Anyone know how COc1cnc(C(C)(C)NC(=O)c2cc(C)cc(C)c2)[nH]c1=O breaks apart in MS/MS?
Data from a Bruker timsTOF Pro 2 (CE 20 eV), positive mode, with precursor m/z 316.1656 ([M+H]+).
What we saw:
HIGH: 167.0820 [C8H11N2O2+]
MID: 133.0651 [C9H9O+]	150.0917 [C9H12NO+]	316.1661 [C17H22N3O3+]
